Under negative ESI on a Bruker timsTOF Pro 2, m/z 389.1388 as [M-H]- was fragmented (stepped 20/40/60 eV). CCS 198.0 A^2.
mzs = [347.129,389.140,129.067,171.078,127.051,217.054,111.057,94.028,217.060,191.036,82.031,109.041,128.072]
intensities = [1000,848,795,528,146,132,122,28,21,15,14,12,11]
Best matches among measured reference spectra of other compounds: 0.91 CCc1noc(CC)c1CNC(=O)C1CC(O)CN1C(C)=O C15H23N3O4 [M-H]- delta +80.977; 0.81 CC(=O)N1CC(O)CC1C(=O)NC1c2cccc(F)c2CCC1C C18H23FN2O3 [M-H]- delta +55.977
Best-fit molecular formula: C19H23ClN4O3
Propose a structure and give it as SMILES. C(C)(=O)N1CC(O)CC1C(=O)NC(C)c1cnn(-c2ccc(Cl)cc2)c1C
